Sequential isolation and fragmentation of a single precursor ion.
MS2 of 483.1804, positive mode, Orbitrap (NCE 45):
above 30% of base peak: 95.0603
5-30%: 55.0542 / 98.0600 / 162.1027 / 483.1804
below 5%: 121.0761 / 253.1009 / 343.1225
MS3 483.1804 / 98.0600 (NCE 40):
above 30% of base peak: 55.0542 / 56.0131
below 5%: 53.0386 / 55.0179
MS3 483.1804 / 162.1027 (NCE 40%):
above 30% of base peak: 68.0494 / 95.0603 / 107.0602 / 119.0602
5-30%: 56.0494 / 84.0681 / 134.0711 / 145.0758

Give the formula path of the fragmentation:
C23H27N6O4S+, minus C18H19N5O3S gives C5H8NO+
C23H27N6O4S+, minus C14H15N3O4S gives C9H12N3+
1. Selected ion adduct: [M+H]+
2. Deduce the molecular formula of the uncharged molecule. C23H26N6O4S
3. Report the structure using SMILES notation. c1(C(=O)N2CCCC2)nc(-c2ccc(C)c(S(=O)(=O)N3CCN(c4ccccn4)CC3)c2)no1
4. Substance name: 1-{2-METHYL-5-[5-(PYRROLIDINE-1-CARBONYL)-1,2,4-OXADIAZOL-3-YL]BENZENESULFONYL}-4-(PYRIDIN-2-YL)PIPERAZINE
